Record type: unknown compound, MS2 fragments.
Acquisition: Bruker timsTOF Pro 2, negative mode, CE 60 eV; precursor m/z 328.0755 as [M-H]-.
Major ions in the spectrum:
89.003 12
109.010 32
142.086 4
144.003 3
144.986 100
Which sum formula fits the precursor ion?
C15H16ClFNO4-
Main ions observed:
144.986 C6H3ClFO-; 142.086 C7H12NO2-; 109.010 C6H2FO-; 89.003 C6HO-
What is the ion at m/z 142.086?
C7H12NO2-
Molecular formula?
C15H17ClFNO4
RDBE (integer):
7
Resolved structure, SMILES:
CC1CN(C(=O)COc2ccc(F)c(Cl)c2)CC1(C)C(=O)O
